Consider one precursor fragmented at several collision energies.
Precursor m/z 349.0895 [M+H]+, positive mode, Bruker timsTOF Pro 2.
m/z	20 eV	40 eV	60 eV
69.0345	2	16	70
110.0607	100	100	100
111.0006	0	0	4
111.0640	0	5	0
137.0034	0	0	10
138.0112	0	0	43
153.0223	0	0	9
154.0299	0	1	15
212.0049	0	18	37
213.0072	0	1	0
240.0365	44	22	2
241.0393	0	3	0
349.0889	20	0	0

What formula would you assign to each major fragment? 240.0365 C10H11ClN3S+, 212.0049 C8H7ClN3S+, 110.0607 C6H8NO+. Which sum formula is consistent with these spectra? C16H17ClN4OS. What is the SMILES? CCn1c(SCc2nc(C)oc2C)nnc1-c1cccc(Cl)c1.
